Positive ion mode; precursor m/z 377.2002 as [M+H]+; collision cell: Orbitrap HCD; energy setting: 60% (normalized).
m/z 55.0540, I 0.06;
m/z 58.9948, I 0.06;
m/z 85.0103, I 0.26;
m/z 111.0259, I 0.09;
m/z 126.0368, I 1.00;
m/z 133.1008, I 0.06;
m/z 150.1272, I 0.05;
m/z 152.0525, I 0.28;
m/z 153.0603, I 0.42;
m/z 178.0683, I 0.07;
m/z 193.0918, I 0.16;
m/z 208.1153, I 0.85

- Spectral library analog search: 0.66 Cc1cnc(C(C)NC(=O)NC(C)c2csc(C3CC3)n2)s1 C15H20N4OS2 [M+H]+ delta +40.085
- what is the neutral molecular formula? C19H28N4O2S
- Major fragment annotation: 208.1153 C12H18NS+; 193.0918 C11H15NS+; 178.0683 C10H12NS+; 153.0603 C8H11NS+; 152.0525 C8H10NS+; 126.0368 C6H8NS+; 55.0540 C4H7+
- Structure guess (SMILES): CC1(C)Cc2nc(Cn3cc(C4(O)CCOCC4)nn3)sc2C(C)(C)C1
